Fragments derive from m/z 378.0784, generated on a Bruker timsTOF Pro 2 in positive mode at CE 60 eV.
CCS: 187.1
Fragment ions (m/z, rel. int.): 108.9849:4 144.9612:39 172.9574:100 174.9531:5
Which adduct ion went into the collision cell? [M+H]+. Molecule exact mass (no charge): 377.0698. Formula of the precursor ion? C18H18Cl2N3O2+. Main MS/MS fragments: 172.9574 C7H3Cl2O+, 144.9612 C6H3Cl2+, 108.9849 C6H2Cl+. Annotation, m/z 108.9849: C6H2Cl+. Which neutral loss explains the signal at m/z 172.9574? C11H15N3O. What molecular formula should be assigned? C18H17Cl2N3O2. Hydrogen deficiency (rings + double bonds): 11. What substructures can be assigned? amide, benzene ring, pyridine, pyrrolidine, aryl chloride. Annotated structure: c1(CNC(=O)C2CCCN2C(=O)c2ccc(Cl)c(Cl)c2)ccccn1.
